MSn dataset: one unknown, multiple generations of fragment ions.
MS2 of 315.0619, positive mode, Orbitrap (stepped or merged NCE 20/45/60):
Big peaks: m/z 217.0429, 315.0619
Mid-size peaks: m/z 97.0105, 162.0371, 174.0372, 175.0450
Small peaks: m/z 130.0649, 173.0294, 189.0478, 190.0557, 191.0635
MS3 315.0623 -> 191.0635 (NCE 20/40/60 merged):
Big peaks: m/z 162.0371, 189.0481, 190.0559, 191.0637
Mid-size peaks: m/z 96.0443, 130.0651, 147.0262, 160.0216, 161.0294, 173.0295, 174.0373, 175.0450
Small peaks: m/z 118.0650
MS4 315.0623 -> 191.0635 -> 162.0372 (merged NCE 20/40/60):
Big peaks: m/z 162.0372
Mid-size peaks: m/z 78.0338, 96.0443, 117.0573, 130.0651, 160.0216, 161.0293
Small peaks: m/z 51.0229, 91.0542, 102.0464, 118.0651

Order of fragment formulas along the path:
C16H15N2OS2+ -(C6H4OS)-> C10H11N2S+ -(CH3N)-> C9H8NS+
Adduct	[M+H]+
Formula	C16H14N2OS2
Smiles	O=C(Cc1ccsc1)NCc1ccnc(-c2cccs2)c1
